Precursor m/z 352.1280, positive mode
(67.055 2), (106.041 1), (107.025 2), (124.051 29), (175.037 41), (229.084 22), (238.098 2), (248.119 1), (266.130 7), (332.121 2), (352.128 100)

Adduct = [M+H]+
Neutral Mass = 351.1195
Candidate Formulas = C17H16F3N3O2 (+3.6 ppm), C15H13N9O2 (+4.3 ppm), C8H23Cl2N7O4 (+5.3 ppm), C14H20ClF6N (+5.3 ppm), C22H16F3N (-7.9 ppm); 77 CHNOPSFCl formulas within 10 ppm
Formula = C17H16F3N3O2
Rdbe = 10
Smiles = O=C(NCC1(c2cccc(OC(F)(F)F)c2)CCC1)c1cccnn1
Instrument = Bruker timsTOF Pro 2
Collision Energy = 20 eV
Ccs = 175.2
